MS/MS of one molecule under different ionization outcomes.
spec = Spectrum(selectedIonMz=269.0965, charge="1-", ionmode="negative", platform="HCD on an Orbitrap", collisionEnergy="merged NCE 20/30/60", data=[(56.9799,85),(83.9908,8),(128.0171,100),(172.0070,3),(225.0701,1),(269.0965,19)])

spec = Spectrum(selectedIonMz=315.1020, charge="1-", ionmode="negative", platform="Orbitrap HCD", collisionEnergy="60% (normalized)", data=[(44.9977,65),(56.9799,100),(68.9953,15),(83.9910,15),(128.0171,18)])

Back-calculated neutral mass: 270.1038 from 269.0965 as [M-H]-; 270.1038 from 315.1020 as [M+HCOO]-.
FORMULA: C12H18N2O3S
FRAGMENTS: from the [M+HCOO]- precursor, 128.0171 C5H6NOS-, 83.9910 C3H2NS-
SMILES: CC(O)c1ncc(C(=O)NC2(C)CCOCC2)s1
